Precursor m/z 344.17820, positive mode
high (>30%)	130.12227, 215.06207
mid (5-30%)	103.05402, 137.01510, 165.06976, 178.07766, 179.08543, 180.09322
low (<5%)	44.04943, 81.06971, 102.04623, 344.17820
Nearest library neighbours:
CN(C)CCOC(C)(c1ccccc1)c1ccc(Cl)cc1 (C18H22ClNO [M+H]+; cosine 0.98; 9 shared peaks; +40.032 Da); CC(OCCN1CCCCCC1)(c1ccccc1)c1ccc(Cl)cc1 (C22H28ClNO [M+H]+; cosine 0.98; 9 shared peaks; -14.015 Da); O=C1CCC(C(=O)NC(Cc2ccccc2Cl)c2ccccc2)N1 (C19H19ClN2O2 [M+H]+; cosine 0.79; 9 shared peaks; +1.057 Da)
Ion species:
[M+H]+
Neutral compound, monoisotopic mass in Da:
343.1703
Formula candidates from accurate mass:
C11H29N5O3S2 (-0.8 ppm), C21H26ClNO (+1.8 ppm), C11H21N9O4 (-2.1 ppm), C11H27ClFN7S (-3.5 ppm); 22 CHNOPSFCl formulas within 5 ppm
Provide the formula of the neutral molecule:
C21H26ClNO
Which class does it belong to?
Benzene and substituted derivatives / Diphenylmethanes
Anyone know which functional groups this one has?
tertiary amine; benzene ring; pyrrolidine; aryl chloride
Deduced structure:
CN1CCCC1CCOC(C)(c1ccccc1)c1ccc(Cl)cc1
Compound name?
clemastine
Which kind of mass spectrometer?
Orbitrap ID-X
Collision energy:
NCE 15/20/60 merged
